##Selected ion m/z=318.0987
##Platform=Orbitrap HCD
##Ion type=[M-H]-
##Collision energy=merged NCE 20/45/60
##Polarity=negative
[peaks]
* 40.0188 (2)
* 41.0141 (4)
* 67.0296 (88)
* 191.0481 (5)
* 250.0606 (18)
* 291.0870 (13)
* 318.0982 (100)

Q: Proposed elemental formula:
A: C17H13N5O2
Q: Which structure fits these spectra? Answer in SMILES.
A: COC(=O)c1cc2c([nH]c3ccccc32)c(-c2ccnc(N)n2)n1
